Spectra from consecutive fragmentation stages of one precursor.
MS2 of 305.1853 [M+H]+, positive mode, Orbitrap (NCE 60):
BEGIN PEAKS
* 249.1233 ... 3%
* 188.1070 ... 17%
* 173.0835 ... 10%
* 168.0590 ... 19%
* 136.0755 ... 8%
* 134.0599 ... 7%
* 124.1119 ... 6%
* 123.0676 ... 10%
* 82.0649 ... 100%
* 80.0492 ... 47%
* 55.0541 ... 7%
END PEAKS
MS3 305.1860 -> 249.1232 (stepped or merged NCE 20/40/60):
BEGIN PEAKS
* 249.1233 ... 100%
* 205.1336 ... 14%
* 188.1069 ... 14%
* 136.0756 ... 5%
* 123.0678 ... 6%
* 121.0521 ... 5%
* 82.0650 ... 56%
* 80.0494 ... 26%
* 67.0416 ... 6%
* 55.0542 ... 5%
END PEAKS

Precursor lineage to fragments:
C17H25N2O3+ -(C4H8)-> C13H17N2O3+
{"formula": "C17H24N2O3", "smiles": "COc1ccccc1N1CC2CC1CN2C(=O)OC(C)(C)C"}
